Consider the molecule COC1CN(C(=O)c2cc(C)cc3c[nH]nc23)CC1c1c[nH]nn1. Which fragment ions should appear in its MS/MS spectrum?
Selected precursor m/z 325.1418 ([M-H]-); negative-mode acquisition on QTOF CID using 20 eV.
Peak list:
strong (>30%): 293.1156 [C15H13N6O-] 325.1415 [C16H17N6O2-]
medium (5-30%): 265.1091 174.0671 [C9H8N3O-]
weak (<5%): 238.0994 [C14H12N3O-] 247.0985 138.0671 [C6H8N3O-]
CCS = 190.4
